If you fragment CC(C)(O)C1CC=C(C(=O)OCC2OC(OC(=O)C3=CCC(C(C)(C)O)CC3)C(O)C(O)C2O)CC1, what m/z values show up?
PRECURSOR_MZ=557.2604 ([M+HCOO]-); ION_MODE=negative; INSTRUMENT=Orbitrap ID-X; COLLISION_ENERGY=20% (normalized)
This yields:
285.133	10 C14H21O6-
225.112	26 C12H17O4-
183.102	100 C10H15O3-
44.998	29 CHO2-
